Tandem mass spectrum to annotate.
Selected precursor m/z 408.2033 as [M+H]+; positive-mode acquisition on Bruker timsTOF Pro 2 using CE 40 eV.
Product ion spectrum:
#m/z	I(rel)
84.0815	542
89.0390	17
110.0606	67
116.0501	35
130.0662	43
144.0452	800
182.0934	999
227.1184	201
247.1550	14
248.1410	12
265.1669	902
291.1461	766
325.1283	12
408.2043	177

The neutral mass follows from [M+H]+ as 408.2033 - 1.0073 = 407.1960 Da.
Candidates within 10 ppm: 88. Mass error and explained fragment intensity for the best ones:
C22H25N5O3 +0.7 ppm, 100%
C20H27F2N5S +1.2 ppm, 100%
C19H26FN5O4 -2.1 ppm, 100%
C17H26ClN9O +2.8 ppm, 100%
C21H29NO7 +4.0 ppm, 100%
Although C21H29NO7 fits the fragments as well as C22H25N5O3 does, the formula is C22H25N5O3 (+0.7 ppm, RDBE 13).
What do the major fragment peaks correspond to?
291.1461 C14H19N4O3+, loss of C8H7N
265.1669 C13H21N4O2+, loss of C9H5NO
182.0934 C8H12N3O2+, loss of C14H14N2O
144.0452 C9H6NO+, loss of C13H20N4O2
84.0815 C5H10N+, loss of C17H16N4O3; tetrahydropyridinium (piperidine type)
The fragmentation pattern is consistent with O=C(c1cc2ccccc2[nH]1)N1CCCC(n2ncc(N3CCC(O)C3)cc2=O)C1, formula C22H25N5O3.
